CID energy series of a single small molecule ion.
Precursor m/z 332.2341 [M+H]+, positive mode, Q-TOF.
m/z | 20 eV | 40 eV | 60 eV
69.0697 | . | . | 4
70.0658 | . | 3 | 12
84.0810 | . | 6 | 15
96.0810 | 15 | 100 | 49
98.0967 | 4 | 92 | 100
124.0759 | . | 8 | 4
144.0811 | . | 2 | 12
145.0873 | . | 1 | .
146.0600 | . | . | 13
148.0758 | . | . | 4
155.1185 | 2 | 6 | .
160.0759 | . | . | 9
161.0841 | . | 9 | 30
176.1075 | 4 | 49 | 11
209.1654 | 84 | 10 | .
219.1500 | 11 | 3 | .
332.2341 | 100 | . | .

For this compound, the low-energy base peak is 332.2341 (C19H30N3O2+) and the high-energy base peak is 98.0967 (C6H12N+).
Formula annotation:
C19H29N3O2
SMILES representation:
C1(Nc2ccccc2OC)CCN(CC(=O)N2CCCCC2)CC1
